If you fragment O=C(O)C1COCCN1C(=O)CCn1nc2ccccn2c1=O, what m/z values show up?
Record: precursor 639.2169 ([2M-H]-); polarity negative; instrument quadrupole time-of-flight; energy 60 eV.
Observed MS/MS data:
MAJOR (above 30% of base peak)	134.0356
MODERATE (5-30%)	71.0144, 130.0507, 184.0613
MINOR (below 5%)	206.0562
Ion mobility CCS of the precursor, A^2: 224.3
